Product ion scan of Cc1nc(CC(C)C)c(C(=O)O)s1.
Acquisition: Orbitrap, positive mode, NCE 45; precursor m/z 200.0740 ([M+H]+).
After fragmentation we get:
abundant [above 30% of base peak]:
113.0293 [C5H7NS+] 157.0192 [C6H7NO2S+]
less abundant [5-30%]:
42.0338 72.0027 73.0105 97.0106 [C5H5S+] 114.0371 [C5H8NS+] 154.0685 [C8H12NS+] 156.0841 [C8H14NS+] 158.0270 [C6H8NO2S+] 200.0740 [C9H14NO2S+]
